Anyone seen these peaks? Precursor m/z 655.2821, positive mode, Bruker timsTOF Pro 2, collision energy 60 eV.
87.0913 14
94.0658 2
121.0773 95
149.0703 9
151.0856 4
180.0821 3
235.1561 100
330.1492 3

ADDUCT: [2M+H]+
NEUTRAL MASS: 327.1365
FORMULA: C13H21N5O3S
FRAGMENTS: 235.1561 C12H19N4O+; 121.0773 C7H9N2+; 87.0913 C4H11N2+
RDBE: 6
SMILES: CNS(=O)(=O)N1CCN(C(=O)C2CCc3cn[nH]c3C2)CC1
